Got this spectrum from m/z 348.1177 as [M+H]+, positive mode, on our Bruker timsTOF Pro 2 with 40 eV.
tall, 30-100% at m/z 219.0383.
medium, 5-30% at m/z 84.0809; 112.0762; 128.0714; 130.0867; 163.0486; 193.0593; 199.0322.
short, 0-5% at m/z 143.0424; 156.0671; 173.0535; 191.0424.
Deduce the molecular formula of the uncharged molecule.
C14H16F3N3O4
Compound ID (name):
(3S)-1-{[2-oxo-1-(2,2,2-trifluoroethyl)-1,2-dihydropyridin-3-yl]carbamoyl}piperidine-3-carboxylic acid
Annotated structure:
O=C(O)C1CCCN(C(=O)Nc2cccn(CC(F)(F)F)c2=O)C1
